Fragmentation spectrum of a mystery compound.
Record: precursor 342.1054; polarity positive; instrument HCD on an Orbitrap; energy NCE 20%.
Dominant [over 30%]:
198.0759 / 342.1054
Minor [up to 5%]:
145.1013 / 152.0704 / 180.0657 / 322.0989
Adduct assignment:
[M+H]+
Neutral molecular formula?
C15H14F3N3O3
Structure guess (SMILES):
O=C(Nc1ccc(C(F)(F)F)nc1)c1coc(C2CCOCC2)n1
